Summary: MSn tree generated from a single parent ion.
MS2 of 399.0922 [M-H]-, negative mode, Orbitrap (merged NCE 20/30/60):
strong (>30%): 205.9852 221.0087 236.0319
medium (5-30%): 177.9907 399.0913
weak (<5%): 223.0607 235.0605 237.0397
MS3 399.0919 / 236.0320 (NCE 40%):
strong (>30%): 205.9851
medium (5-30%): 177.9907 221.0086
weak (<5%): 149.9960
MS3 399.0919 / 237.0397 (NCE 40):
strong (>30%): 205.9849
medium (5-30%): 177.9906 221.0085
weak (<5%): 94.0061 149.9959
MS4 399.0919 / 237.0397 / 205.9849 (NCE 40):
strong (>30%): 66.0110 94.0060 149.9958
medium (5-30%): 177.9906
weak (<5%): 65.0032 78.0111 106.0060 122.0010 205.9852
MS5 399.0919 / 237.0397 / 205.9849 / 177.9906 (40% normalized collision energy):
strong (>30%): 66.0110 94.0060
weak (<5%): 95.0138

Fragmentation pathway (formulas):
C17H19O11-, minus C6H11O5 gives C11H8O6-
C17H19O11-, minus C6H10O5 gives C11H9O6-, minus C2H7 gives C9H2O6-, minus CO gives C8H2O5-
1. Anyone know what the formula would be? C17H20O11
2. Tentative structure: OC1C(CO)OC(Oc2c(OC)c(O)c3ccc(=O)oc3c2OC)C(O)C1O
3. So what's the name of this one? 5-Hydroxyisofraxidin 7-beta-D-Glucoside
